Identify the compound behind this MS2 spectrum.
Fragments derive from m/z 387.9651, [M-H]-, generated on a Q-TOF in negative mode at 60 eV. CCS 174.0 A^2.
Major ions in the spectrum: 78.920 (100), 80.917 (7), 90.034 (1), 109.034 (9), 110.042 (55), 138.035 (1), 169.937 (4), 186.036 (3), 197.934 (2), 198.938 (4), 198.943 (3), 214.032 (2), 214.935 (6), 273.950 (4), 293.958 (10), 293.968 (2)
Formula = C14H13BrFNO4S
Smiles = COc1cc(S(=O)(=O)Nc2ccc(F)cc2)c(OC)cc1Br
